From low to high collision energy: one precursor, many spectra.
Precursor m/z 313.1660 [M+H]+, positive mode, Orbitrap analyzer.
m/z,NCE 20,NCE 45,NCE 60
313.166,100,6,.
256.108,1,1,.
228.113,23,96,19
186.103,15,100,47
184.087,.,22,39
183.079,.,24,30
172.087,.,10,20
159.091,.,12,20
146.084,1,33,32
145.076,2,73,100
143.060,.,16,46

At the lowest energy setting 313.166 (C17H21N4O2+) is the base peak; at the highest, 145.076 (C9H9N2+) is.
FRAGMENTS	228.113 C13H14N3O+, 186.103 C11H12N3+, 184.087 C11H10N3+, 183.079 C11H9N3+, 172.087 C10H10N3+, 145.076 C9H9N2+, 143.060 C9H7N2+
FORMULA	C17H20N4O2
SMILES	c1cccc2nc(C)c(N3CCOC(C(=O)NC4CC4)C3)nc12
